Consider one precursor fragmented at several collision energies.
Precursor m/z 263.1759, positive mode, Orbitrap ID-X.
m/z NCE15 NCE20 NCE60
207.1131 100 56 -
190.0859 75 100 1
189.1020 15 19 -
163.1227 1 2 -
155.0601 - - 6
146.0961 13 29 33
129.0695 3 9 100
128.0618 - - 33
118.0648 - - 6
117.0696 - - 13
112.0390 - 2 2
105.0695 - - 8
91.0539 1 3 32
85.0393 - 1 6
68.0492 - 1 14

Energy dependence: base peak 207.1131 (C11H15N2O2+) at low CE -> 129.0695 (C10H9+) at high CE.
- The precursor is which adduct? [M+H]+
- What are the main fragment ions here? 207.1131 C11H15N2O2+, 190.0859 C11H12NO2+, 189.1020 C11H13N2O+, 146.0961 C10H12N+, 129.0695 C10H9+, 128.0618 C10H8+, 117.0696 C9H9+, 91.0539 C7H7+
- Molecular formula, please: C15H22N2O2
- In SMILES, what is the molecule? CC(C)(C)OC(=O)N1CC(N)C(c2ccccc2)C1
